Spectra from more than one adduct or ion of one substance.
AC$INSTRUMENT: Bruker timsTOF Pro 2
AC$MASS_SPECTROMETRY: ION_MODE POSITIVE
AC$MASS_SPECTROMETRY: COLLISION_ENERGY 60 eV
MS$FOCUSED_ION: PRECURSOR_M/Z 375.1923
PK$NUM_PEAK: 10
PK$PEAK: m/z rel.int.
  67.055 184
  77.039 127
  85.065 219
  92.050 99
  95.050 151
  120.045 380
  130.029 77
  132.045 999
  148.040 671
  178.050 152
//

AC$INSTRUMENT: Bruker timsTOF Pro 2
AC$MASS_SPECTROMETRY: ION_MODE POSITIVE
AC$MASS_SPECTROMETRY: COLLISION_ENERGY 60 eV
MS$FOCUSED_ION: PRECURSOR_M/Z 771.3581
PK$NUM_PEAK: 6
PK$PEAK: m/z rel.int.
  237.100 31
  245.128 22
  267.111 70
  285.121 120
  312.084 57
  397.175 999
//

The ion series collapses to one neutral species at 374.1850 from 375.1923 as [M+H]+, 374.1844 from 771.3581 as [2M+Na]+.
Formula	C20H26N2O5
Fragments	from the [M+H]+ precursor, 148.040 C8H6NO2+, 132.045 C8H6NO+, 120.045 C7H6NO+, 85.065 C5H9O+, 67.055 C5H7+
Smiles	O=C(COC(=O)C1(O)CCCC1)Nc1ccccc1C(=O)NC1CCCC1
